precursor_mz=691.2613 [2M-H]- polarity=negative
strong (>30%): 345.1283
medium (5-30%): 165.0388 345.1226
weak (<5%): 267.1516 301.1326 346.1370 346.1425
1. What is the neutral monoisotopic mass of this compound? 346.1351
2. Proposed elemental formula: C18H22N2O3S
3. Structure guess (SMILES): CC(C)c1nc(C(C)NC(=O)CCc2ccc(C(=O)O)cc2)cs1
4. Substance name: 4-[2-({1-[2-(propan-2-yl)-1,3-thiazol-4-yl]ethyl}carbamoyl)ethyl]benzoic acid
5. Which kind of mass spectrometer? Bruker timsTOF Pro 2
6. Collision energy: 40 eV
7. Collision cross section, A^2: 259.4
